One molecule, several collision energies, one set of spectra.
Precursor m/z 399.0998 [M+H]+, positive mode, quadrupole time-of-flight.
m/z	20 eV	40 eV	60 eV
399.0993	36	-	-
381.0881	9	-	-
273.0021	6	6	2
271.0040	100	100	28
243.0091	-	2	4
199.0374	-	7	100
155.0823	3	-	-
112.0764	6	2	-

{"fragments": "271.0040 C12H6F3O2S+", "formula": "C18H17F3N2O3S", "smiles": "CC1(CNC(=O)c2ccc(-c3ccc(OC(F)(F)F)cc3)s2)CCC(=O)N1"}
